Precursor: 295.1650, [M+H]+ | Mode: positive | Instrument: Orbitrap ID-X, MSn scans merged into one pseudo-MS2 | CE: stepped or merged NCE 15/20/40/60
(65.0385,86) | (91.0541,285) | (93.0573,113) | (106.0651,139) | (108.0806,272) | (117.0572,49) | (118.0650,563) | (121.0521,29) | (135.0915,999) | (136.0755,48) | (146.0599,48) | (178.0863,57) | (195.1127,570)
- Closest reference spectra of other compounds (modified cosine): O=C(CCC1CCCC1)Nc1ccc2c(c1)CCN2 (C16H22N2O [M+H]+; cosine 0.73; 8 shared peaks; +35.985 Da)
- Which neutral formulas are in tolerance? C15H22N2O4 (-0.8 ppm), C9H23N6O3P (+2.7 ppm), C16H23FN2S (+3.8 ppm), C8H19FN8O3 (+4.4 ppm), C12H23FN2O5 (-4.7 ppm); 10 CHNOPSFCl formulas within 5 ppm
- Neutral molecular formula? C15H22N2O4
- Give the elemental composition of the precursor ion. C15H23N2O4+
- Which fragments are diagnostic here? 91.0541 = benzyl/tropylium
- Please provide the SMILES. COC(=O)C(Cc1cccc(N)c1)NC(=O)OC(C)(C)C
- Name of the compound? Methyl 3-(3-aminophenyl)-2-((tert-butoxycarbonyl)amino)propanoate
